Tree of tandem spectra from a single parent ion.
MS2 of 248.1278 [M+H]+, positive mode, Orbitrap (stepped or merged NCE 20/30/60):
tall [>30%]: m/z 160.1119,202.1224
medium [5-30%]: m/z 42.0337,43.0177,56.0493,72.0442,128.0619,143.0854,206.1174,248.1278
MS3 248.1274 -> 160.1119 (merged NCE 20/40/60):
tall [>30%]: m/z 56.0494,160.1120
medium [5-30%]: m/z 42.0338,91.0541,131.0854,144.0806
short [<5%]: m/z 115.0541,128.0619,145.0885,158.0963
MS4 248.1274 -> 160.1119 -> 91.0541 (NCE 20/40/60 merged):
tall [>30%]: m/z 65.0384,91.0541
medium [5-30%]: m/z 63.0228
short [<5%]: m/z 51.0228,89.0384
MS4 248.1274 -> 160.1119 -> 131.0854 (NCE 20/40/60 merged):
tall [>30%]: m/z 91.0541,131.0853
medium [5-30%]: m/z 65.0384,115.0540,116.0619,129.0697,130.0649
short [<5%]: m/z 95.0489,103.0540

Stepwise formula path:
C14H18NO3+ -(C3H4O3)-> C11H14N+ -(C4H7N)-> C7H7+
C14H18NO3+ -(C3H4O3)-> C11H14N+ -(CH3N)-> C10H11+
{"formula": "C14H17NO3", "smiles": "CC(=O)N1CCC(C(=O)O)(c2ccccc2)CC1"}
